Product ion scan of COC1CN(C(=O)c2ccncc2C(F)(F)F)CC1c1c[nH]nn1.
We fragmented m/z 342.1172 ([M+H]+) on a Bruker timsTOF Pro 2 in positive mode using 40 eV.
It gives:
data = [(174.017, 999, "C7H3F3NO+"), (146.021, 886, "C6H3F3N+"), (173.022, 242), (108.070, 106), (80.049, 94, "C5H6N+"), (207.057, 92, "C10H8FN2O2+"), (92.050, 76, "C6H6N+"), (222.069, 68), (170.041, 46), (77.039, 37), (119.011, 35), (107.061, 31)]
